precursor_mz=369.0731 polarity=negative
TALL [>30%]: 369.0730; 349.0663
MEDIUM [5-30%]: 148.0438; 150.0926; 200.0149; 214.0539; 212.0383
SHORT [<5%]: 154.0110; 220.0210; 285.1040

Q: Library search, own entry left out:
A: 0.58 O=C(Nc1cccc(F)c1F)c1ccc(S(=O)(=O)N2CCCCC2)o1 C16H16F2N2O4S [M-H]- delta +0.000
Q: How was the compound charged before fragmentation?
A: [M-H]-
Q: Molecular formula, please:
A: C16H16F2N2O4S
Q: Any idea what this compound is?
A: N-(2,4-difluorophenyl)-5-(piperidine-1-sulfonyl)furan-2-carboxamide
Q: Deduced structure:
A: O=C(Nc1ccc(F)cc1F)c1ccc(S(=O)(=O)N2CCCCC2)o1
Q: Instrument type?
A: Bruker timsTOF Pro 2
Q: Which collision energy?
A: 20 eV
Q: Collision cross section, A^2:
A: 180.7
